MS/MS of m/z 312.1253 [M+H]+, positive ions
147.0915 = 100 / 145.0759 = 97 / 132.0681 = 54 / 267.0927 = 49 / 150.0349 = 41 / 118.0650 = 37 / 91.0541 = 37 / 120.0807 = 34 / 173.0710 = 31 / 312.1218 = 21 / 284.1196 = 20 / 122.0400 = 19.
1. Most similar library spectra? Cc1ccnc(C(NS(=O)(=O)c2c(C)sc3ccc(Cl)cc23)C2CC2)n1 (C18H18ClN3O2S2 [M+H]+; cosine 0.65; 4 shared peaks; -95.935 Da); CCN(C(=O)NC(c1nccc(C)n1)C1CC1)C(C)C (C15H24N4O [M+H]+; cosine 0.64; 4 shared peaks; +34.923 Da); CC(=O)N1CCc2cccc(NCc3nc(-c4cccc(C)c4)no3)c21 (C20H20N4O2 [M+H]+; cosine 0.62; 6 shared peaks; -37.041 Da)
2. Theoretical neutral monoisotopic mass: 311.1182
3. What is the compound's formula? C16H14FN5O
4. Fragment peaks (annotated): 122.0400 C7H5FN+, 91.0541 C7H7+
5. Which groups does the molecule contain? amide, benzene ring, aryl fluoride
6. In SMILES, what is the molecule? Cc1ccccc1-n1nnc(C(=O)Nc2ccc(F)cc2)c1N
7. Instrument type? Orbitrap ID-X, MSn scans merged into one pseudo-MS2
8. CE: stepped or merged NCE 15/20/40/60
